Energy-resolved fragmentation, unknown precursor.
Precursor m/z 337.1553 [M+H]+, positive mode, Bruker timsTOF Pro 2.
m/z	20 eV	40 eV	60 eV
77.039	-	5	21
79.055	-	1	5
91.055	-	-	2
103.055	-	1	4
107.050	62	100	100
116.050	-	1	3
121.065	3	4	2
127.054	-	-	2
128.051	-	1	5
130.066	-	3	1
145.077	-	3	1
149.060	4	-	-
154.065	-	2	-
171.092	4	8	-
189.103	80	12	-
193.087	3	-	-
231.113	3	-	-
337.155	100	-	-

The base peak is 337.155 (C20H21N2O3+) when the collision energy is low and 107.050 (C7H7O+) when it is high.
1. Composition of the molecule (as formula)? C20H20N2O3
2. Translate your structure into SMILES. N#Cc1cccc(C2CN(C(=O)CCc3ccc(O)cc3)CCO2)c1
